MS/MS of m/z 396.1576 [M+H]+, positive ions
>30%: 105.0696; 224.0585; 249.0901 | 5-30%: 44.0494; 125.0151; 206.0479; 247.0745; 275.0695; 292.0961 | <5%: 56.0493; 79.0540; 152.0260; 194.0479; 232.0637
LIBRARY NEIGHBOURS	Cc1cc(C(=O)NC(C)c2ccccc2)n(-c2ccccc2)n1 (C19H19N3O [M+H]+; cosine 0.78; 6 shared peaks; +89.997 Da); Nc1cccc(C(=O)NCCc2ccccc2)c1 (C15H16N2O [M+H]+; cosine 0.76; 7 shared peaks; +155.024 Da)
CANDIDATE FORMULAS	C11H28ClF2N7S2 (-0.2 ppm), C10H24ClF2N7O5 (+2.0 ppm), C21H22ClN5O (-2.4 ppm); 64 CHNOPSFCl formulas within 5 ppm
FORMULA	C21H22ClN5O
FRAGMENTS	249.0901 C12H14ClN4+; 105.0696 C8H9+; 44.0494 C2H6N+
DIAGNOSTIC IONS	125.0151 = chlorobenzyl
SMILES	CC(NC(=O)N1CCn2c(Cc3ccccc3Cl)nnc2C1)c1ccccc1
INSTRUMENT	Orbitrap ID-X
COLLISION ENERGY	NCE 45
